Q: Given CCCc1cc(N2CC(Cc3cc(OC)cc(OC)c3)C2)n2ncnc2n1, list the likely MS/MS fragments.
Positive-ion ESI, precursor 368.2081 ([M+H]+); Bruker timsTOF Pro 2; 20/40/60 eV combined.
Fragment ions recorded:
m/z & 相対強度 \\
160.0890 & 108 \\
161.0689 & 146 \\
176.0842 & 120 \\
178.1098 & 85 \\
190.1094 & 85 \\
191.1076 & 334 \\
368.2087 & 1000 \\
Collision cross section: 181.8
